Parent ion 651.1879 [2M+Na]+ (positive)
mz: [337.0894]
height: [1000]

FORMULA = C13H13F3N4O2
INSTRUMENT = Bruker timsTOF Pro 2
COLLISION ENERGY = stepped 20/40/60 eV
CCS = 246.0
